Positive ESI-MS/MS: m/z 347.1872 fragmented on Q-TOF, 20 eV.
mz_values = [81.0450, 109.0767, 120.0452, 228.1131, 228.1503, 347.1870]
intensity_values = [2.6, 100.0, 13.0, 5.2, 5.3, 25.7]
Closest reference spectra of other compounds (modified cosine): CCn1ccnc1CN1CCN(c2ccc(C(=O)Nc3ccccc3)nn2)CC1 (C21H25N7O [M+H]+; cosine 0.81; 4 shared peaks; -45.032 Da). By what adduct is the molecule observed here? [M+H]+. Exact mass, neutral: 346.1794. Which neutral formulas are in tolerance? C18H31FOS2 (-0.3 ppm), C21H22N4O (+1.6 ppm), C11H28FN4O5P (+5.2 ppm), C19H32Cl2O (-8.9 ppm); 45 CHNOPSFCl formulas within 10 ppm. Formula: C21H22N4O. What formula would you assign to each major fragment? 228.1131 C13H14N3O+; 120.0452 C7H6NO+; 109.0767 C6H9N2+. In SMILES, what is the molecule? C(Nc1ccc(C(=O)N2CCc3ccccc32)cc1)c1nccn1CC. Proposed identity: 4-(2,3-dihydro-1H-indole-1-carbonyl)-N-[(1-ethyl-1H-imidazol-2-yl)methyl]aniline.
